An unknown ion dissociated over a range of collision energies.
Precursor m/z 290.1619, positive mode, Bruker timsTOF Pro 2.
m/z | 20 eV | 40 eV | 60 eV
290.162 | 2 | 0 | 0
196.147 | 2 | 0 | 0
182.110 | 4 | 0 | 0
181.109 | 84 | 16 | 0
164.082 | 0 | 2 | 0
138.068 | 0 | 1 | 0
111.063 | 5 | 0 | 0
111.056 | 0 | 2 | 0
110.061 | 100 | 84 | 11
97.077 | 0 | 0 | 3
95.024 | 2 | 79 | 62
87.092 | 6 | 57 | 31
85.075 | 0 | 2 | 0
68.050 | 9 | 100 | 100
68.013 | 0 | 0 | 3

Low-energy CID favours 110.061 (C6H8NO+), whereas high-energy CID favours 68.050 (C4H6N+).
Q: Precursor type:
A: [M+H]+
Q: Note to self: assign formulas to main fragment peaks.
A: 181.109 C8H13N4O+, 110.061 C6H8NO+, 95.024 C4H3N2O+, 87.092 C4H11N2+, 68.050 C4H6N+
Q: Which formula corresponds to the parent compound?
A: C14H19N5O2
Q: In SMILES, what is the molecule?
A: Cc1noc(C)c1CN1CCN(C(=O)c2cn[nH]c2)CC1
